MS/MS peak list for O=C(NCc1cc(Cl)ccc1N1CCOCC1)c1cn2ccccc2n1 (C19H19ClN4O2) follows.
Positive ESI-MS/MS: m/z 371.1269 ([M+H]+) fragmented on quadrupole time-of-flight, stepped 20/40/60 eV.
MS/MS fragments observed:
371.128 43 C19H20ClN4O2+
210.069 100 C11H13ClNO+
182.074 20 C10H13ClN+
180.058 14 C10H11ClN+
174.067 23 C9H8N3O+
168.057 4 C9H11ClN+
167.050 4
166.042 3 C9H9ClN+
154.043 9 C8H9ClN+
152.027 15 C8H7ClN+
146.097 2 C10H12N+
145.089 4 C10H11N+
145.040 27 C8H5N2O+
144.082 7 C10H10N+
131.073 4 C9H9N+
130.066 3 C9H8N+
125.016 3 C7H6Cl+
117.055 13
CCS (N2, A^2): 187.8
